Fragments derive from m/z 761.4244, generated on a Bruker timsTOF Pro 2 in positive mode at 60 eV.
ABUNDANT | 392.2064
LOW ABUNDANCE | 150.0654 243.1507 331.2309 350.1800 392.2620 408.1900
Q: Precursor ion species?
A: [2M+Na]+
Q: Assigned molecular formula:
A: C20H27N5O2
Q: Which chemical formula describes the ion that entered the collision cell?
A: C40H54N10NaO4+
Q: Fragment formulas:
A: 392.2064 C20H27N5NaO2+
Q: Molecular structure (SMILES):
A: CC(C)n1c(C2C(C3CC3)CCN2Cc2ccc(C(N)=O)cc2)n[nH]c1=O
